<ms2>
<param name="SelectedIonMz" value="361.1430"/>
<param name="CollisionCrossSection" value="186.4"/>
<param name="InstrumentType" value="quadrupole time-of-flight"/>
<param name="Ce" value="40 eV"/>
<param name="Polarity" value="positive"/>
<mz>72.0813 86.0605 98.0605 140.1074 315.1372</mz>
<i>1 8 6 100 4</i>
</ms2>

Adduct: [M+H]+
Formula: C18H21ClN4O2
Precursor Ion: C18H22ClN4O2+
Smiles: CC(C)C(C(=O)Nc1ccn(-c2ccccc2Cl)n1)N1CCCC1=O
